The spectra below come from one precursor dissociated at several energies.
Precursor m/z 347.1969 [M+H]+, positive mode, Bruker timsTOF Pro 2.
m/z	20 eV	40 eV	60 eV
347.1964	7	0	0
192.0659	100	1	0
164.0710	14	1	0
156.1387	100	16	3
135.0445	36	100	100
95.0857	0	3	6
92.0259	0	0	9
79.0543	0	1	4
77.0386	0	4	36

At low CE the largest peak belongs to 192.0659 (C10H10NO3+); by high CE, 135.0445 (C8H7O2+) is largest.
MS2 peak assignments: 192.0659 C10H10NO3+, 164.0710 C9H10NO2+, 156.1387 C9H18NO+, 135.0445 C8H7O2+, 77.0386 C6H5+. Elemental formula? C19H26N2O4. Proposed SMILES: C1CCC2(CC1)CN(C(=O)CNC(=O)c1ccccc1OC)CCO2.
